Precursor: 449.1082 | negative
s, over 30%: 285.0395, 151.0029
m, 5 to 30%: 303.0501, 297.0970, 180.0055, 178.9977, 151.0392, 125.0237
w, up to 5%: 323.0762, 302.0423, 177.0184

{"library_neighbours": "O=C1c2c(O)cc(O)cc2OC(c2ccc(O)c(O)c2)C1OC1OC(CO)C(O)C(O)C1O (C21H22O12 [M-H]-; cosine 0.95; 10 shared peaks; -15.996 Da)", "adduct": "[M-H]-", "formula": "C21H22O11", "neutral_losses": "C6H10O4 (an anhydro-deoxyhexose) to 303.0501", "rdbe": "11", "class": "Flavonoid glycosides", "smiles": "CC1OC(OC2C(=O)c3c(O)cc(O)cc3OC2c2ccc(O)c(O)c2)C(O)C(O)C1O", "instrument": "Orbitrap ID-X", "collision_energy": "30% (normalized)"}
